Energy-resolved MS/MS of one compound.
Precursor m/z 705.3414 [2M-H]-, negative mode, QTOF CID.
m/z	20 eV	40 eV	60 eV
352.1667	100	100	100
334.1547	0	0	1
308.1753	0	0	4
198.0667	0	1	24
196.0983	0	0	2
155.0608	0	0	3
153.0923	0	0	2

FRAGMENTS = 352.1667 C20H22N3O3-; 198.0667 C11H8N3O-
FORMULA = C20H23N3O3
SMILES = c1ccc(-c2ncc(C(=O)NC3CCCCCCC3C(=O)O)cn2)cc1
NAME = 2-(2-phenylpyrimidine-5-amido)cyclooctane-1-carboxylic acid
